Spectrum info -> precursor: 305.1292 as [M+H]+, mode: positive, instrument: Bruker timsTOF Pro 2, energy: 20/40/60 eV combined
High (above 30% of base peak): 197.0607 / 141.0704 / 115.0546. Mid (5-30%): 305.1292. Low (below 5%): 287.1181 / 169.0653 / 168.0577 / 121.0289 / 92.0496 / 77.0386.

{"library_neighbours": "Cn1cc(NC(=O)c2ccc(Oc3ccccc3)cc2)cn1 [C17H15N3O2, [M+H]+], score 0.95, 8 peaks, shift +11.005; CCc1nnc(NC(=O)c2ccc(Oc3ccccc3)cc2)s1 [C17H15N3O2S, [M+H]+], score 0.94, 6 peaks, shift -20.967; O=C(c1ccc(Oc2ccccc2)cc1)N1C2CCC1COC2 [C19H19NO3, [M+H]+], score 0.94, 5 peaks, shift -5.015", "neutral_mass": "304.1212", "formula": "C19H16N2O2", "fragments": "197.0607 C13H9O2+, 141.0704 C11H9+", "class": "Benzenoids > Benzene and substituted derivatives", "smiles": "O=C(NCc1ccccn1)c1ccc(Oc2ccccc2)cc1", "name": "4-PHENOXY-N-(PYRIDIN-2-YLMETHYL)BENZAMIDE"}
